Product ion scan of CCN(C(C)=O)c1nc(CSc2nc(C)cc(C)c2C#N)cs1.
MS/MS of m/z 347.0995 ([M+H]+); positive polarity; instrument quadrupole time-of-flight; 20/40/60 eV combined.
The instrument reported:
86.007,3 "C3H4NS+"|100.022,5 "C4H6NS+"|113.018,10 "C4H5N2S+"|114.038,7|128.017,24|141.049,75 "C6H9N2S+"|183.060,100 "C8H11N2OS+"|305.090,11 "C14H17N4S2+"|347.100,19 "C16H19N4OS2+"
CCS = 179.0
